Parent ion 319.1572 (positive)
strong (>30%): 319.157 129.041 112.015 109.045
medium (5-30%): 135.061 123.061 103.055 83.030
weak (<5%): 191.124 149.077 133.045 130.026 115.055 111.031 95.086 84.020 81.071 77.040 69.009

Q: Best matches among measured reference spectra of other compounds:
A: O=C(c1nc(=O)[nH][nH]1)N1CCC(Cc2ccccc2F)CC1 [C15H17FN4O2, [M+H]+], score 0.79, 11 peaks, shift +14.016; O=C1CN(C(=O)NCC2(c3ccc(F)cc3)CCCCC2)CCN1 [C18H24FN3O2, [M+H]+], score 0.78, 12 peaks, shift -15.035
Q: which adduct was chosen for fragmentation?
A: [M+H]+
Q: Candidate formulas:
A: C13H20F2N4O3 (-1.3 ppm), C16H19FN4O2 (+2.3 ppm), C11H19F5N4O (+6.4 ppm), C9H24F2N6S2 (+8.6 ppm); 38 CHNOPSFCl formulas within 10 ppm
Q: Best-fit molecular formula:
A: C16H19FN4O2
Q: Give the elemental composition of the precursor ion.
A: C16H20FN4O2+
Q: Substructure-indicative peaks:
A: 109.045 = fluorobenzyl
Q: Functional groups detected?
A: amide, benzene ring, aryl fluoride
Q: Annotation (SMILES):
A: O=C(NCC1(c2cccc(F)c2)CCCCC1)c1nc(=O)[nH][nH]1
Q: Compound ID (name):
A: N-{[1-(3-fluorophenyl)cyclohexyl]methyl}-5-oxo-2,5-dihydro-1H-1,2,4-triazole-3-carboxamide
Q: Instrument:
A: Bruker timsTOF Pro 2
Q: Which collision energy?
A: stepped 20/40/60 eV
Q: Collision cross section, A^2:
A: 175.7
